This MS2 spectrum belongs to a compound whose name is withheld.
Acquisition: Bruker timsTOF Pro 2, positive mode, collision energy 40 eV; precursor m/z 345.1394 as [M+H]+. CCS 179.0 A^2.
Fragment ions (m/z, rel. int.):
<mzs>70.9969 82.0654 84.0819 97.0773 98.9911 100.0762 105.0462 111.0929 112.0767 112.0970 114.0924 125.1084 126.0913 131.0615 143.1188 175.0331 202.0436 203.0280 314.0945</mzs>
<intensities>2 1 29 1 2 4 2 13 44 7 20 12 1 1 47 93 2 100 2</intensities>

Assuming [M+H]+, subtracting the adduct gives 345.1394 - 1.0073 = 344.1321 Da for the neutral.
Taking C17H20N4O2S from the 70 candidates at 10 ppm (+4.1 ppm error, RDBE 10).
Subformula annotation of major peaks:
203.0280 C10H7N2OS+, loss of C7H14N2O
175.0331 C9H7N2S+, loss of C8H14N2O2
143.1188 C7H15N2O+, loss of C10H6N2OS
112.0767 C6H10NO+, loss of C11H11N3OS
84.0819 C5H10N+, loss of C12H11N3O2S; tetrahydropyridinium (piperidine type)
Matched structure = N-methyl-1-{2-[2-(pyridin-3-yl)-1,3-thiazol-4-yl]acetyl}piperidine-3-carboxamide, C17H20N4O2S, CNC(=O)C1CCCN(C(=O)Cc2csc(-c3cccnc3)n2)C1
